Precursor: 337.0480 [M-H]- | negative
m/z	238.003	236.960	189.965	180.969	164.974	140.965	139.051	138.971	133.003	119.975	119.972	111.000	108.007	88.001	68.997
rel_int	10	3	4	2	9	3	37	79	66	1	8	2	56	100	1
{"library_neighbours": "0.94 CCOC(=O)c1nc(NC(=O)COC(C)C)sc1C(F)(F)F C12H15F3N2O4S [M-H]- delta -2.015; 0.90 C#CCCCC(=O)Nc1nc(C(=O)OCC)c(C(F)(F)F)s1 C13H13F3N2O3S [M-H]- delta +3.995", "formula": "C12H13F3N2O4S", "precursor_ion": "C12H12F3N2O4S-", "smiles": "O(CC)C(=O)c1nc(NC(=O)C2CCCO2)sc1C(F)(F)F", "instrument": "Bruker timsTOF Pro 2", "collision_energy": "60 eV", "ccs": "173.1"}
